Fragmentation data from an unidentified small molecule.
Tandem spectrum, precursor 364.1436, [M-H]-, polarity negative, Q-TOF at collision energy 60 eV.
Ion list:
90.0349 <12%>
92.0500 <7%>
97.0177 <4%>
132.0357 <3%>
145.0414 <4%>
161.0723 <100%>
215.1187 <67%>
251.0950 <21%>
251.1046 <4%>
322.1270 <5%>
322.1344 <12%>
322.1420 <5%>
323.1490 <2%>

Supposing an [M-H]- ion, M works out to 364.1436 + 1.0073 = 365.1509 Da.
Of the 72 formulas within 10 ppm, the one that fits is C18H24ClN3O3 (+0.7 ppm, RDBE 8).
Proposed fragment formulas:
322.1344 C16H21ClN3O2-, loss of ketene (C2H2O)
251.0950 C13H16ClN2O-, loss of C5H7NO2
215.1187 C13H15N2O-, loss of C5H8ClNO2
161.0723 C9H9N2O-, loss of C9H14ClNO2
90.0349 C6H4N-, loss of C12H19ClN2O3
Fragment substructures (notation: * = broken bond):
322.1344 *N(C)CC(=O)Nc1ccc(Cl)c(C(=O)NC2CCCCC2)c1
251.0950 *Nc1ccc(Cl)c(C(=O)NC2CCCCC2)c1
215.1187 *Nc1ccc(*)c(C(=O)NC2CCCCC2)c1
Best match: CC(=O)N(C)CC(=O)Nc1ccc(Cl)c(C(=O)NC2CCCCC2)c1 [C18H24ClN3O3]
